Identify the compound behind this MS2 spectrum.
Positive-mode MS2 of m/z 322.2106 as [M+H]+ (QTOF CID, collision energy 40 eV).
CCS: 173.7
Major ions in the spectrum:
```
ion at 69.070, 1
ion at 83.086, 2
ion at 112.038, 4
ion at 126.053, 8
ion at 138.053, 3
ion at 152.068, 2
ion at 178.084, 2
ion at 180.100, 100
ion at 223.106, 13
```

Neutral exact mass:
321.2028
Formula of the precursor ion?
C15H27F3N3O+
Key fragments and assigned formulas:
223.106 C9H14F3N2O+; 180.100 C8H13F3N+; 126.053 C4H7F3N+
Which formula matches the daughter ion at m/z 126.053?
C4H7F3N+
What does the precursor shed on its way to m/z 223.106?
C6H13N
Which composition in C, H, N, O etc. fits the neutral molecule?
C15H26F3N3O
What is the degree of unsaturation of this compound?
3
Q: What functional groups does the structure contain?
tertiary amine, urea, piperidine, trifluoromethyl
Annotated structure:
N(CC1CCN(CC(F)(F)F)CC1)C(=O)NCC1(C)CCC1
